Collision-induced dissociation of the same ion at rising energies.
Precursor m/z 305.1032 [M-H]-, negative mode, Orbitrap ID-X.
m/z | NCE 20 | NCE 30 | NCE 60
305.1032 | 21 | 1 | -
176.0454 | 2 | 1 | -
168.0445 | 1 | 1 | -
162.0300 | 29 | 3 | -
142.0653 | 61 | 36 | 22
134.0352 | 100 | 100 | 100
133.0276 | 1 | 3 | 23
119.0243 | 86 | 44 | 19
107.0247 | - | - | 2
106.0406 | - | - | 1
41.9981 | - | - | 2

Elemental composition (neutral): C17H14N4O2. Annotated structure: O=c1ccc(-c2noc(CCc3c[nH]c4ccccc34)n2)c[nH]1. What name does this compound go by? 5-{5-[2-(1H-INDOL-3-YL)ETHYL]-1,2,4-OXADIAZOL-3-YL}-1,2-DIHYDROPYRIDIN-2-ONE.
